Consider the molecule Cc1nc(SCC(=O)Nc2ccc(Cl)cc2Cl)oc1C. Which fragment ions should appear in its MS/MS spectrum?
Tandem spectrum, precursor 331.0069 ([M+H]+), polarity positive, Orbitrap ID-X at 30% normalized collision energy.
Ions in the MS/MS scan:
strong (>30%): 142.032 170.027
medium (5-30%): 82.065 128.016 160.042
weak (<5%): 55.054 331.007
